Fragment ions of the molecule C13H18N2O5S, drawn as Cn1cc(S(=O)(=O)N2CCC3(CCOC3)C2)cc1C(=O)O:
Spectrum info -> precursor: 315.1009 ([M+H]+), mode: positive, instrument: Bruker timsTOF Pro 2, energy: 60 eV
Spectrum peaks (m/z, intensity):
s > 30 %: 140.0347
m 5–30 %: 78.0340 [C5H4N+]; 124.0397 [C6H6NO2+]
w ≤ 5 %: 79.0420 [C5H5N+]; 80.0502 [C5H6N+]; 108.0088 [C5H2NO2+]
